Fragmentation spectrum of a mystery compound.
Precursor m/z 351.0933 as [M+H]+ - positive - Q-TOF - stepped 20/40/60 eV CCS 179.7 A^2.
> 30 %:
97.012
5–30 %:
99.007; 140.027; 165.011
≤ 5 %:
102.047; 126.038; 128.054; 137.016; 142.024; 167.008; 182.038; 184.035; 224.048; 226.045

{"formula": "C17H19ClN2O2S", "smiles": "CC(=O)NC(CC(=O)N(C)Cc1cccs1)c1ccc(Cl)cc1"}
